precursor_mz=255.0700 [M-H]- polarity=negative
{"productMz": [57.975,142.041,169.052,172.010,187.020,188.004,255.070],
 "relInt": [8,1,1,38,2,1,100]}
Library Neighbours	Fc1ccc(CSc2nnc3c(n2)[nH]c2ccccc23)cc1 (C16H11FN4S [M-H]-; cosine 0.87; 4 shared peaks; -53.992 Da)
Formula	C13H12N4S
Class	Indoles
Name	Rbin-1
Smiles	C(=C)(C)CSc1nnc2c(n1)[nH]c1ccccc12
Instrument	Orbitrap ID-X
Collision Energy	NCE 20%
